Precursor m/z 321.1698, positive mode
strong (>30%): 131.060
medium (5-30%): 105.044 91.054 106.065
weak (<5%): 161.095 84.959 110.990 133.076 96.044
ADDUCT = [M+H]+
CANDIDATE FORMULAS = C14H20F4N4 (+0.4 ppm), C19H20N4O (-3.7 ppm), C13H24F4O4 (+4.5 ppm); 16 CHNOPSFCl formulas within 5 ppm
FORMULA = C19H20N4O
FRAGMENTS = 161.095 C11H13O+; 131.060 C8H7N2+; 106.065 C7H8N+; 105.044 C6H5N2+; 91.054 C7H7+
SMILES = O=C1CN(Cc2cn3ccccc3n2)CCN1Cc1ccccc1
INSTRUMENT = Orbitrap ID-X
COLLISION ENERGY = NCE 60%
